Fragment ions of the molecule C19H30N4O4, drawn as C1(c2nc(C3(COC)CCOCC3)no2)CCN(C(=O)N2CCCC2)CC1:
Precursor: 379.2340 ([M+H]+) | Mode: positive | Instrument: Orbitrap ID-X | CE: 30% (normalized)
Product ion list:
* 55.054|7
* 73.064|2
* 98.060|100
* 112.075|17
* 137.071|3
* 140.070|7
* 158.081|9
* 169.097|4
* 201.077|3
* 209.128|4
* 276.134|6
* 379.234|2
